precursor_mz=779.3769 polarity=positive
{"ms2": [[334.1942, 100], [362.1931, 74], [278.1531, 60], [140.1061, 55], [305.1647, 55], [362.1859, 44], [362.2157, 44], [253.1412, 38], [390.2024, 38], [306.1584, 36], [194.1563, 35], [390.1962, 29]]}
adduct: [2M+H]+
formula: C19H24FN5O3
groups: carboxylic acid; amide; benzene ring; piperidine; aryl fluoride
smiles: Cc1nnnn1C(Cc1ccc(F)cc1)C(=O)N1CCCC(CCC(=O)O)C1
name: 3-{1-[3-(4-fluorophenyl)-2-(5-methyl-1H-1,2,3,4-tetrazol-1-yl)propanoyl]piperidin-3-yl}propanoic acid
instrument: Bruker timsTOF Pro 2
collision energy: 40 eV
ccs: 272.7
